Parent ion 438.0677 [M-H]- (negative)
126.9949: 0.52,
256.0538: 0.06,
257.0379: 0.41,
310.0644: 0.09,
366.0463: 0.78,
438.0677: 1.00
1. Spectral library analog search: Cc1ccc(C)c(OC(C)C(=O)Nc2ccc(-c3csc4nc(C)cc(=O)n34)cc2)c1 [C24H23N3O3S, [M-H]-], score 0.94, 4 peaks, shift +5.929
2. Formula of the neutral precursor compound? C22H18ClN3O3S
3. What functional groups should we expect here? amide; lactam; benzene ring; pyridine; aryl chloride
4. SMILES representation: CC(Oc1cccc(Cl)c1)C(=O)Nc1ccc2c(c1)Sc1ncccc1C(=O)N2C
5. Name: 2-(3-chlorophenoxy)-N-(6-methyl-5-oxo-5,6-dihydropyrido[2,3-b][1,5]benzothiazepin-9-yl)propanamide
6. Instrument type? Orbitrap ID-X
7. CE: 20% (normalized)
